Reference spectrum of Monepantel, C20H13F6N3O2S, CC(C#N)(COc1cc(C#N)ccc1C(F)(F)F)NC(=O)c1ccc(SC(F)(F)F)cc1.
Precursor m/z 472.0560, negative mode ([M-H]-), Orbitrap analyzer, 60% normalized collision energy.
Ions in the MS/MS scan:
large (above 30% of base peak)	186.017 [C8H3F3NO-]
medium (5-30%)	166.011 [C8H2F2NO-] 146.005 [C8HFNO-] 138.016 [C7H2F2N-] 118.010
small (below 5%)	98.004 [C7N-]
